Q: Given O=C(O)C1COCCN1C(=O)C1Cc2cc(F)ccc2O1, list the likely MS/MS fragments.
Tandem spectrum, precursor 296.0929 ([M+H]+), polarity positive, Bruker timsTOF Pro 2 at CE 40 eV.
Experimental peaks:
[83.0304 (7%) 86.0611 (28%) 109.0457 (100%) 132.0660 (3%) 137.0406 (56%)]
Collision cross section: 163.0
